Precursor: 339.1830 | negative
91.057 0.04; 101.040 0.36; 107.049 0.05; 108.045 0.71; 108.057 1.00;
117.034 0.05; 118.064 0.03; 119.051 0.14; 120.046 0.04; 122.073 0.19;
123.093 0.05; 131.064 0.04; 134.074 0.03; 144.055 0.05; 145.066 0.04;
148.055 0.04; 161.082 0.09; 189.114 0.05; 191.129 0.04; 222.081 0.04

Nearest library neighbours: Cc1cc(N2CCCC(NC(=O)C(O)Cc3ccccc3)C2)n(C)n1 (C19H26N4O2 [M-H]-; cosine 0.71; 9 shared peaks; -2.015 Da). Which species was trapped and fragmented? [M-H]-. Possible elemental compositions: C12H24N10S (-1.0 ppm), C19H24N4O2 (+1.0 ppm), C9H25FN10OS (-4.3 ppm); 38 CHNOPSFCl formulas within 10 ppm. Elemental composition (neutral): C19H24N4O2. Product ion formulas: 122.073 C6H8N3-; 119.051 C8H7O-; 108.057 C5H6N3-; 108.045 C6H6NO-; 101.040 C8H5-. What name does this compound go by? (2S)-2-hydroxy-N-[1-(6-methylpyridazin-3-yl)piperidin-3-yl]-3-phenylpropanamide. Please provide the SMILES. Cc1ccc(N2CCCC(NC(=O)C(O)Cc3ccccc3)C2)nn1. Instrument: Bruker timsTOF Pro 2. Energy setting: 60 eV. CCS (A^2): 199.2.
